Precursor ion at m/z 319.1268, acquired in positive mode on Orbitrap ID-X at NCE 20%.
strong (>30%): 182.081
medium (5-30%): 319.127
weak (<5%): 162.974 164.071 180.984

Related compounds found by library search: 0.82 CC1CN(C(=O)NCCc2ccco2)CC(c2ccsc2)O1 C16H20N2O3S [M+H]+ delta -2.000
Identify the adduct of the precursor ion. [M+H]+
Empirical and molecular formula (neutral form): C14H17F3N2O3
Candidate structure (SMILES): CC(C)c1ccc(C(=O)N2CCOC(C(F)(F)F)C2)c(=O)[nH]1
